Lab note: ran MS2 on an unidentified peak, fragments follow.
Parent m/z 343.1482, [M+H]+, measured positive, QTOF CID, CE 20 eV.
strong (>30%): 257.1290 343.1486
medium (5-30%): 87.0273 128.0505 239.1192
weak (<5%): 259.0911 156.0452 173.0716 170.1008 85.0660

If [M+H]+ is correct, the neutral compound is 343.1482 - 1.0073 = 342.1409 Da.
With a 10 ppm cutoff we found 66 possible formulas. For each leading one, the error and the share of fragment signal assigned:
C16H23FN2O3S -1.2 ppm, 100%
C19H22N2O2S +2.1 ppm, 100%
C9H20F2N8O2S +3.3 ppm, 100%
Parsimony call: C19H22N2O2S (+2.1 ppm, RDBE 10) beats C16H23FN2O3S, which covers the fragments equally but needs more heteroatom kinds.
With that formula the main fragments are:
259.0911 C14H15N2OS+, loss of C5H8O
257.1290 C15H17N2O2+, loss of C4H6S
239.1192 C15H15N2O+, loss of C4H8OS
173.0716 C10H9N2O+, loss of C9H14OS
170.1008 C9H16NS+, loss of C10H7NO2
156.0452 C10H6NO+, loss of C9H17NOS
128.0505 C9H6N+, loss of C10H17NO2S
87.0273 C4H7S+, loss of C15H16N2O2
Bond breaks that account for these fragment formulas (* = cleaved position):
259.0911 *N(C(=O)c1ccc2ccccc2n1)C1CCSC1
257.1290 *N(CC1CCCO1)C(=O)c1ccc2ccccc2n1
173.0716 *N(*)C(=O)c1ccc2ccccc2n1
156.0452 *C(=O)c1ccc2ccccc2n1
This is N-[(oxolan-2-yl)methyl]-N-(thiolan-3-yl)quinoline-2-carboxamide (C19H22N2O2S): O=C(c1ccc2ccccc2n1)N(CC1CCCO1)C1CCSC1
